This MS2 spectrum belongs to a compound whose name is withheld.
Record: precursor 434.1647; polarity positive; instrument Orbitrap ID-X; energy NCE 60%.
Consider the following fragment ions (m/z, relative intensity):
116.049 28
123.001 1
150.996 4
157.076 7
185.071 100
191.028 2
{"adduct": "[M+H]+", "neutral_mass": "433.1572", "precursor_ion": "C23H24N5O2S+", "fragments": "185.071 C11H9N2O+; 157.076 C10H9N2+; 150.996 C6H3N2OS+", "formula": "C23H23N5O2S", "rdbe": "15", "groups": "amide, benzene ring, piperidine, thiophene, pyrazole", "smiles": "Cn1nc(-c2ccccc2)cc1C(=O)N1CCCC(Cc2nc(-c3ccsc3)no2)C1"}
